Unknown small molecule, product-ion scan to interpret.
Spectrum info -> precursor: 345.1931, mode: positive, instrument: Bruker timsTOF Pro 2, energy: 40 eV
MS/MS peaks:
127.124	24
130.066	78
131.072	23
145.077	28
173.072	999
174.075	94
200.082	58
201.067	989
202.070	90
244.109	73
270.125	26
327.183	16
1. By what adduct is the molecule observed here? [M+H]+
2. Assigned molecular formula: C18H24N4O3
3. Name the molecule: 1-{3-[4-(2-hydroxypropyl)piperazine-1-carbonyl]phenyl}-5-methyl-2,3-dihydro-1H-imidazol-2-one
4. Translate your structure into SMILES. Cc1c[nH]c(=O)n1-c1cccc(C(=O)N2CCN(CC(C)O)CC2)c1
